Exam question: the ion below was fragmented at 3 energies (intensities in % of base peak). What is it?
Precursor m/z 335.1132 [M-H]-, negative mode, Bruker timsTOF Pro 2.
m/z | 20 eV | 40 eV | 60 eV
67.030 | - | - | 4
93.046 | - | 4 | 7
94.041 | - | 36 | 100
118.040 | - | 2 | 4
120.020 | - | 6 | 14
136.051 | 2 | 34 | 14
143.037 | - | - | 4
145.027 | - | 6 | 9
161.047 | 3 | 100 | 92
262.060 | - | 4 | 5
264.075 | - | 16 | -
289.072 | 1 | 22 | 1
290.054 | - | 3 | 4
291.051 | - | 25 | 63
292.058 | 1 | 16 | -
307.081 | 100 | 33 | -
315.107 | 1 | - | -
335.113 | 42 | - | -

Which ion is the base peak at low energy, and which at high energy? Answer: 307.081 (C14H10F3N4O-) and 94.041 (C4H4N3-), respectively.
1. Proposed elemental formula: C16H15F3N4O
2. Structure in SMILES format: Nc1ncncc1C(=O)NC1(c2cccc(C(F)(F)F)c2)CCC1
